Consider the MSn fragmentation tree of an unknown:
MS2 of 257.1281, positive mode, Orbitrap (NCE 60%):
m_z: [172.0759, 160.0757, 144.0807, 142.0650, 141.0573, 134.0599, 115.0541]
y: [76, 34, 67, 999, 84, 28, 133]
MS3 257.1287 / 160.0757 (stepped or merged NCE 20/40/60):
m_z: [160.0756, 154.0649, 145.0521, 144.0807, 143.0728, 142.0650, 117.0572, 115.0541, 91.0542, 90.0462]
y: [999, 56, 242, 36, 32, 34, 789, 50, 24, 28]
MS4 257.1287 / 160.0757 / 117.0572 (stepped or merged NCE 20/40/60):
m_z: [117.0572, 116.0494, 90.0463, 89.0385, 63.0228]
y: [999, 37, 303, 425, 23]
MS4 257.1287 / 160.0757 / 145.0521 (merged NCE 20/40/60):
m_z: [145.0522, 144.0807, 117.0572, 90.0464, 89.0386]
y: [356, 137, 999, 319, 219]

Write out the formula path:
C15H17N2O2+, minus C5H7NO gives C10H10NO+, minus C2H3O gives C8H7N+
C15H17N2O2+, minus C5H7NO gives C10H10NO+, minus CH3 gives C9H7NO+
Precursor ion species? [M+H]+
What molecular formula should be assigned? C15H16N2O2
Write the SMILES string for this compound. COc1ccc2cccnc2c1CNC(=O)C1CC1
